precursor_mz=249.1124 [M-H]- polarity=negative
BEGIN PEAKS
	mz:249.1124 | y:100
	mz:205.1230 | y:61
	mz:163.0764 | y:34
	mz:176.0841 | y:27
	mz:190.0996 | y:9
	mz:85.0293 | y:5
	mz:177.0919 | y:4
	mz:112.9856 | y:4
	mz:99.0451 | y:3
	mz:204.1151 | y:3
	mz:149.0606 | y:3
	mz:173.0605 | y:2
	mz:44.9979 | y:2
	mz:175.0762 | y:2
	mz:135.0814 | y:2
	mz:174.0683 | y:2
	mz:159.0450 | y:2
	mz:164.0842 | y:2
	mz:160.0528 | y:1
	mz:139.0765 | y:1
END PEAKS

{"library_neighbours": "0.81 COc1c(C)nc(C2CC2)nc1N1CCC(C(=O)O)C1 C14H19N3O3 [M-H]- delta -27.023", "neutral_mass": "250.1205", "formula": "C14H18O4", "fragments": "205.1230 C13H17O2-; 176.0841 C11H12O2-; 163.0764 C10H11O2-", "name": "Trolox", "smiles": "Cc1c(C)c2c(c(C)c1O)CCC(C)(C(=O)O)O2", "instrument": "Orbitrap ID-X, MSn scans merged into one pseudo-MS2", "collision_energy": "merged NCE 20/30/40/60"}
